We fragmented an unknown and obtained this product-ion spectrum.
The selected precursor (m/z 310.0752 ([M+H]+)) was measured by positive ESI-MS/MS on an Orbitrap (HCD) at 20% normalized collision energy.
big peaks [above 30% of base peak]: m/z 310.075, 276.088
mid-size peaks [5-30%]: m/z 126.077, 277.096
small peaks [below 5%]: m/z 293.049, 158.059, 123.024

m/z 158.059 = C10H8NO+
What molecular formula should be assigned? C15H11N5OS
Any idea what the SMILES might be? Oc1cc(CSc2ncnc3nc[nH]c23)c2ccccc2n1
